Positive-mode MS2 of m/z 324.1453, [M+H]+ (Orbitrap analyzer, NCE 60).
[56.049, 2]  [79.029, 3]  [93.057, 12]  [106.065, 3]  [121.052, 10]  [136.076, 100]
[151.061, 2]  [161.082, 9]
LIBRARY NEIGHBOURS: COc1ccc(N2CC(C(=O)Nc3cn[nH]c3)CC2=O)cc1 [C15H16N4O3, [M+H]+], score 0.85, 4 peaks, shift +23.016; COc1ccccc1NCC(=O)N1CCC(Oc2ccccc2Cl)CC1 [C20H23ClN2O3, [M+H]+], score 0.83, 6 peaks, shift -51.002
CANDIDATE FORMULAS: C9H18F5N5O2 (-0.1 ppm), C17H17N5O2 (-0.6 ppm), C11H22ClF4N3O (-2.3 ppm), C14H26FNO2S2 (-2.7 ppm); 17 CHNOPSFCl formulas within 5 ppm
FORMULA: C17H17N5O2
SMILES: COc1ccc(NC(=O)c2ccc3nnc(C4CC4)n3n2)c(C)c1
